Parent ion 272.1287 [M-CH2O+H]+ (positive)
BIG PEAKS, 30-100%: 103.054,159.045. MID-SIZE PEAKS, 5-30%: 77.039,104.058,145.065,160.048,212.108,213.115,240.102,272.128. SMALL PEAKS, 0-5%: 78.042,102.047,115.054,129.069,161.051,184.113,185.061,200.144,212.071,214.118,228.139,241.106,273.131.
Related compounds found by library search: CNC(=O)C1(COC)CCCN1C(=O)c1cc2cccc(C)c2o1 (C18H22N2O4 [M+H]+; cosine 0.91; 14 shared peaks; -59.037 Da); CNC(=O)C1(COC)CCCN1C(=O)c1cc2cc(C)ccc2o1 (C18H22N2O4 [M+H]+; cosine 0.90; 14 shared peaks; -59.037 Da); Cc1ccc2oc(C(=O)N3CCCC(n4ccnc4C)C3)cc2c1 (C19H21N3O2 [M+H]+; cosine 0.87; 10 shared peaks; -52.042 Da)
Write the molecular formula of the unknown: C17H19NO4
Can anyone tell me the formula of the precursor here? C16H18NO3+
Resolved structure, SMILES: O=C(O)c1ccc(CCNC(=O)C2CC3OC2C2CC32)cc1
Instrument: Bruker timsTOF Pro 2
Energy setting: stepped 20/40/60 eV
CCS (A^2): 161.3
